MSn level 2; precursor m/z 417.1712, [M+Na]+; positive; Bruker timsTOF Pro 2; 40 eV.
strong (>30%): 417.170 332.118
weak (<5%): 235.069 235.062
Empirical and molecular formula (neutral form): C19H24F2N4O3
PRECURSOR_FORMULA: C19H24F2N4NaO3+
What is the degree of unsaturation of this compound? 9
Identify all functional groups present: amide, lactam, urea, benzene ring, pyrrolidine, aryl fluoride
Name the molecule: (2S)-N2-[1-(2,6-difluorophenyl)-2-oxopyrrolidin-3-yl]-N1-(propan-2-yl)pyrrolidine-1,2-dicarboxamide
In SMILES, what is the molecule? CC(C)NC(=O)N1CCCC1C(=O)NC1CCN(c2c(F)cccc2F)C1=O
